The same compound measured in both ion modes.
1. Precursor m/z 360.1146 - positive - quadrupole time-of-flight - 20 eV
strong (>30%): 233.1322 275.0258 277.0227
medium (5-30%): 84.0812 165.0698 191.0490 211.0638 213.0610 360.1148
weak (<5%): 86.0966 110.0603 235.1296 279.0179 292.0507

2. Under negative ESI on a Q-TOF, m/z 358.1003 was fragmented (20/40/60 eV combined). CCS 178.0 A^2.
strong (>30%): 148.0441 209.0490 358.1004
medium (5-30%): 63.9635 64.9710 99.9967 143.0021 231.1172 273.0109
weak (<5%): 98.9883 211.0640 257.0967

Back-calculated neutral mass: 359.1073 from 360.1146 as [M+H]+; 359.1076 from 358.1003 as [M-H]-.
- Best-fit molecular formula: C15H22ClN3O3S
- Assigned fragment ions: from the [M-H]- precursor, 273.0109 C10H10ClN2O3S-, 209.0490 C10H10ClN2O-, 148.0441 C5H10NO2S-, 143.0021 C5H4ClN2O-, 63.9635 O2S-
- Identify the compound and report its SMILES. O=C(c1cc(Cl)c[nH]1)N1CCCC(S(=O)(=O)NC2CCCC2)C1
